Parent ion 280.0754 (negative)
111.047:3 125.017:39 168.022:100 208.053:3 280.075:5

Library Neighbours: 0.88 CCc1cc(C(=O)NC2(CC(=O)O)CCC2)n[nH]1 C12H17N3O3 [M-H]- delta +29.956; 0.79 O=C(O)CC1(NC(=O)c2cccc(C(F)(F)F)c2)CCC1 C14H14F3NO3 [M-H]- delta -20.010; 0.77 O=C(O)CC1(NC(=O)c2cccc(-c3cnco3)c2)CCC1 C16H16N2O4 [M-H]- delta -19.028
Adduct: [M-H]-
Candidate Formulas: C11H17ClFNO4 (-1.2 ppm), C14H16ClNO3 (+2.9 ppm), C10H9F2N7O (-3.5 ppm), C12H13ClFN5 (-6.0 ppm), C17H12FNO2 (-9.0 ppm); 34 CHNOPSFCl formulas within 10 ppm
Formula: C14H16ClNO3
Fragments: 168.022 C8H7ClNO-, 125.017 C7H6Cl-
Smiles: Cc1cc(Cl)ccc1C(=O)NC1CCCC1C(=O)O
Instrument: Bruker timsTOF Pro 2
Collision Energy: 40 eV
Ccs: 167.8
